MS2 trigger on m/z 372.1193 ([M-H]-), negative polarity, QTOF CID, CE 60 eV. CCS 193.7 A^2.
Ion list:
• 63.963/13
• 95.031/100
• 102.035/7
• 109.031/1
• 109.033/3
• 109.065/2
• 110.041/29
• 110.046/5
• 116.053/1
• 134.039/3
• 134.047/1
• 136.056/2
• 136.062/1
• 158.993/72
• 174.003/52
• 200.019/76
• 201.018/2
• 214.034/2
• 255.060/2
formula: C19H20FN3O2S
rdbe: 11
smiles: N#Cc1ccccc1CN1CCC(NS(=O)(=O)c2ccc(F)cc2)CC1
name: N-{1-[(2-cyanophenyl)methyl]piperidin-4-yl}-4-fluorobenzene-1-sulfonamide
